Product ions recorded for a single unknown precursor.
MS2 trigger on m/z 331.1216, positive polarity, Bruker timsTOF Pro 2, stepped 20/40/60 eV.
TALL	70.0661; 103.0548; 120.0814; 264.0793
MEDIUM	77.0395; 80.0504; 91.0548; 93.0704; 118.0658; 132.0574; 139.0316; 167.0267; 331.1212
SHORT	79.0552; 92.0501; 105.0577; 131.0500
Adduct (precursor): [M+H]+
Formula: C18H19ClN2O2
Tentative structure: O=C(C1COc2ccc(Cl)cc2C1)N1CCCC1c1ccc[nH]1
What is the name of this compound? 2-[1-(6-chloro-3,4-dihydro-2H-1-benzopyran-3-carbonyl)pyrrolidin-2-yl]-1H-pyrrole
